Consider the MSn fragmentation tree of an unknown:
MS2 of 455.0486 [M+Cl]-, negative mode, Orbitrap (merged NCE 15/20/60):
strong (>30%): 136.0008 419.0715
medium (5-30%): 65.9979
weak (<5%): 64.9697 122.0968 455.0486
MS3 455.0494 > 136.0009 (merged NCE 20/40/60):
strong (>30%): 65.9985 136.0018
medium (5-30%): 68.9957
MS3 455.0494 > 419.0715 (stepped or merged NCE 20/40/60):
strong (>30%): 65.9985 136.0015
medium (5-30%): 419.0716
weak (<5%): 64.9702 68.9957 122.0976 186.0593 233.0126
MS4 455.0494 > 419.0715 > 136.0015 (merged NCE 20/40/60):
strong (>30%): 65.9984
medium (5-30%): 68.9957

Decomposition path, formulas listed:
C17H19ClF3N2O3S2- -(C13H18ClNO2S2)-> C4HF3NO-
C17H19ClF3N2O3S2- -(ClH)-> C17H18F3N2O3S2- -(C13H17NO2S2)-> C4HF3NO-
Formula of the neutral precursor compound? C17H19F3N2O3S2
Substance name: N-[2-(CYCLOHEX-1-EN-1-YL)ETHYL]-2-METHYL-5-[5-(TRIFLUOROMETHYL)-1,2-OXAZOL-3-YL]THIOPHENE-3-SULFONAMIDE
Translate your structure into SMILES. Cc1sc(-c2cc(C(F)(F)F)on2)cc1S(=O)(=O)NCCC1=CCCCC1
